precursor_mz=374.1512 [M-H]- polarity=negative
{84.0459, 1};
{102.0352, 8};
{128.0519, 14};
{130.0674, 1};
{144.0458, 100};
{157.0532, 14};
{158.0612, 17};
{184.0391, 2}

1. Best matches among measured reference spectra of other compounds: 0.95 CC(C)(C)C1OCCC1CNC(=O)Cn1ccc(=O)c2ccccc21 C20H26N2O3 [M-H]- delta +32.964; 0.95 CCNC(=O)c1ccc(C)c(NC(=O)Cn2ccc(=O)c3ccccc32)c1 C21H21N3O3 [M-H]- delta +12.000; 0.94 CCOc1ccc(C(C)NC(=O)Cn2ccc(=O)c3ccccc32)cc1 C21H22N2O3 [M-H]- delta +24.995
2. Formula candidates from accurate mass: C22H21N3O3 (+0.5 ppm), C12H27F2N5O2S2 (+2.8 ppm), C13H27ClFN3O6 (+3.3 ppm), C11H29N5O5S2 (-6.8 ppm), C12H24F3N5O3S (+8.7 ppm); 83 CHNOPSFCl formulas within 10 ppm
3. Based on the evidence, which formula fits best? C22H21N3O3
4. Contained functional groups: amide, lactam, benzene ring, pyridine
5. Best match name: 2-(4-oxo-1,4-dihydroquinolin-1-yl)-N-{3-[(2-oxopyrrolidin-1-yl)methyl]phenyl}acetamide
6. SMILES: O=C(Cn1ccc(=O)c2ccccc21)Nc1cccc(CN2CCCC2=O)c1
7. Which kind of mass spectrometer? Bruker timsTOF Pro 2
8. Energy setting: 60 eV
9. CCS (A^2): 198.1
